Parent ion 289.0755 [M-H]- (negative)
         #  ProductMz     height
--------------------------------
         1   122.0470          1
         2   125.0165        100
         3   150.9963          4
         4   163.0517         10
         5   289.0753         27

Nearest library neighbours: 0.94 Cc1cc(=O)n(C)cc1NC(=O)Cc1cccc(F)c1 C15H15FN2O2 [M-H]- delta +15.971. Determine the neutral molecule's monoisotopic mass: 290.0822. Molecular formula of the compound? C15H15ClN2O2. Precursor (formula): C15H14ClN2O2-. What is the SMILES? Cc1cc(=O)n(C)cc1NC(=O)Cc1cccc(Cl)c1. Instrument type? Bruker timsTOF Pro 2. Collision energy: 20/40/60 eV combined. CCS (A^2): 172.2.
